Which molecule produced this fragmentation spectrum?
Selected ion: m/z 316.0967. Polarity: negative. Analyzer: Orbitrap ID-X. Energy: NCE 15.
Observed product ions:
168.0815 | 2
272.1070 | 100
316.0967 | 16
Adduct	[M-H]-
Neutral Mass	317.1052
Precursor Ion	C20H14NO3-
Fragments	272.1070 C19H14NO-
Neutral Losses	CO2 (carbon dioxide) to 272.1070
Formula	C20H15NO3
Rdbe	14
Class	Benzene and substituted derivatives / Anilides
Groups	carboxylic acid; amide; benzene ring
Smiles	O=C(O)c1ccccc1C(=O)Nc1ccc(-c2ccccc2)cc1
Name	Kartogenin
